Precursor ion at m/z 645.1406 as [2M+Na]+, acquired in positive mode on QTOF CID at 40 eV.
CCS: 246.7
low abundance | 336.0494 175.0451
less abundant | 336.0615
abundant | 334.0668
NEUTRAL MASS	311.0762
FORMULA	C13H17N3O2S2
PRECURSOR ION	C26H34N6NaO4S4+
